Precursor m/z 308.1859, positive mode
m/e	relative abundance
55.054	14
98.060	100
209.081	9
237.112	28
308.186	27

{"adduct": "[M+H]+", "candidate_formulas": "C17H25NO4 (+0.9 ppm), C15H27F2NOS (+1.6 ppm), C18H21N5 (-3.5 ppm), C11H26N5O3P (+4.2 ppm); 8 CHNOPSFCl formulas within 5 ppm", "formula": "C17H25NO4", "fragments": "237.112 C13H17O4+, 209.081 C11H13O4+, 98.060 C5H8NO+, 55.054 C4H7+", "smiles": "CCOc1cc(C(=O)N2CCCC2)cc(OCC)c1OCC", "instrument": "Orbitrap ID-X", "collision_energy": "30% (normalized)"}
